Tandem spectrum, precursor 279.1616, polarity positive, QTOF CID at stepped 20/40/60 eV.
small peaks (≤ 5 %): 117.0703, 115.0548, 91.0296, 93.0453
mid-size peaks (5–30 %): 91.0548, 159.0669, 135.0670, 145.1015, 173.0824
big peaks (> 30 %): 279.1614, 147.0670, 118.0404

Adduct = [M+H]+
Precursor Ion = C17H19N4+
Formula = C17H18N4
Rdbe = 11
Smiles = c12cc[nH]c1ncnc2N1CC(CC)(c2ccccc2)C1
